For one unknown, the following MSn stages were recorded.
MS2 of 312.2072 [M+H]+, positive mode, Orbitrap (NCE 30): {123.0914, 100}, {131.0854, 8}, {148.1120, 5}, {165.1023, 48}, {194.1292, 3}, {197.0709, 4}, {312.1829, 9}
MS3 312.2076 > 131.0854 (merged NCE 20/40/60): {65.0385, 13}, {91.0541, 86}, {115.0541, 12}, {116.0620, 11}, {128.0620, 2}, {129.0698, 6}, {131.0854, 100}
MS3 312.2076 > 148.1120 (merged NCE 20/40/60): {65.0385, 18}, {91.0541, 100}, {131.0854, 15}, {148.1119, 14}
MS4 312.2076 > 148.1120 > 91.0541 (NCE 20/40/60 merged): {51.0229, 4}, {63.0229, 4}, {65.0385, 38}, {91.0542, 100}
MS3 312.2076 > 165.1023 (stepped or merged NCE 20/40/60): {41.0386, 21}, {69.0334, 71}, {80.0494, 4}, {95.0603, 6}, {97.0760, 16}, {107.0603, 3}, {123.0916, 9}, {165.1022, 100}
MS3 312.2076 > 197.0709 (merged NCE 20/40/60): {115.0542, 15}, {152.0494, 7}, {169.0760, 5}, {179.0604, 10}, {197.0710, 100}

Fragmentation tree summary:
C19H26N3O+ -(C9H15N3O)-> C10H11+
C19H26N3O+ -(C9H12N2O)-> C10H14N+ -(C3H7N)-> C7H7+
C19H26N3O+ -(C10H13N)-> C9H13N2O+
Q: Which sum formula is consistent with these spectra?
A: C19H25N3O
Q: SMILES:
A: Cc1n[nH]c(C)c1C(C)CC(=O)N1CC(C)C1c1ccccc1
